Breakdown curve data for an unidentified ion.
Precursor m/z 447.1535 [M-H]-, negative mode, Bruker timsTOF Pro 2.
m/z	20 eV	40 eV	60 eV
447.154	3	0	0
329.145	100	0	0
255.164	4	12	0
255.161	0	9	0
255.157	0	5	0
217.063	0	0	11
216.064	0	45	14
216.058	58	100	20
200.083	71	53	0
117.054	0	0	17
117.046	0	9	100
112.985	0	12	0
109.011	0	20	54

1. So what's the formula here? C21H28N4O3S2
2. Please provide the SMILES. CC(C)CN(C(=O)CSc1nc(C2CC2)n(-c2ccccc2)n1)C1CCS(=O)(=O)C1
